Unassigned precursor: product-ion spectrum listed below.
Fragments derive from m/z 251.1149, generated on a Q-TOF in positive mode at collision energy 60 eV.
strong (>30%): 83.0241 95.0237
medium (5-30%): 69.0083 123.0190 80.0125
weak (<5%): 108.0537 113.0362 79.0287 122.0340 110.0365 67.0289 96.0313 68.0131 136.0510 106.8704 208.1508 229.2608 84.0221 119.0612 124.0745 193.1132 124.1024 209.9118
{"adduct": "[M+H]+", "fragments": "113.0362 C4H5N2O2+, 95.0237 C4H3N2O+, 83.0241 C3H3N2O+, 80.0125 C4H2NO+, 69.0083 C2HN2O+", "formula": "C11H14N4O3", "rdbe": "7", "groups": "methoxy", "smiles": "CCCn1nc(-c2nc(COC)no2)ccc1=O"}
